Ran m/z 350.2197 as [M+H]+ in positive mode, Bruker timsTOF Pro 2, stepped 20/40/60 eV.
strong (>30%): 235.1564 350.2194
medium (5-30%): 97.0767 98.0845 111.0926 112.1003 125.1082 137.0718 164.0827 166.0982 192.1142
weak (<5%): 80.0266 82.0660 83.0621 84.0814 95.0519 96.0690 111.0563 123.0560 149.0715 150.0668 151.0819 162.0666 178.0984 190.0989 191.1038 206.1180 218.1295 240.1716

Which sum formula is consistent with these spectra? C17H27N5O3
Structure, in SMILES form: COc1ccc(CN2CCN(C(C)C(=O)N3CCOCC3)CC2)nn1
